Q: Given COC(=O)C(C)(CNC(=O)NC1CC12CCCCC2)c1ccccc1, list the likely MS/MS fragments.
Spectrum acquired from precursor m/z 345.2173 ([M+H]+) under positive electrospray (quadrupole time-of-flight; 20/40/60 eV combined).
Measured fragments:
{"ms2": {"67.0553": [2, "C5H7+"],"91.0550": [3, "C7H7+"],"105.0708": [4, "C8H9+"],"109.1019": [11, "C8H13+"],"115.0549": [4, "C9H7+"],"117.0706": [6, "C9H9+"],"121.0654": [13, "C8H9O+"],"126.1283": [100, "C8H16N+"],"134.0971": [10, "C9H12N+"],"142.0656": [3, "C10H8N+"],"160.0760": [5, "C10H10NO+"],"191.0710": [2, "C11H11O3+"],"192.1027": [4, "C11H14NO2+"],"194.1183": [11, "C11H16NO2+"],"313.1920": [4, "C19H25N2O2+"],"345.2189": [3, "C20H29N2O3+"]}}
